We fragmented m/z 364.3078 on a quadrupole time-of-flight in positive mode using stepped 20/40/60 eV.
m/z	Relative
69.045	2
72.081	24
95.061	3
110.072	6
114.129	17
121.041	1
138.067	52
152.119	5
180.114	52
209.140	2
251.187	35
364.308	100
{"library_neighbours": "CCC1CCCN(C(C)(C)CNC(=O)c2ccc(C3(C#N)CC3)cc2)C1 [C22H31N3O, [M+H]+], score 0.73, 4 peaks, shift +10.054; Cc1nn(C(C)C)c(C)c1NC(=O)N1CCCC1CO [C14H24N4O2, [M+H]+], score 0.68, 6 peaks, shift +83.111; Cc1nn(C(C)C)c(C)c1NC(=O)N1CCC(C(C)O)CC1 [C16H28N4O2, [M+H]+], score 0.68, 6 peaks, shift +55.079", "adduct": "[M+H]+", "formula": "C20H37N5O", "precursor_ion": "C20H38N5O+", "groups": "tertiary amine, urea, piperidine, pyrazole", "smiles": "CCC1CCCN(C(C)(C)CNC(=O)Nc2c(C)nn(C(C)C)c2C)C1"}
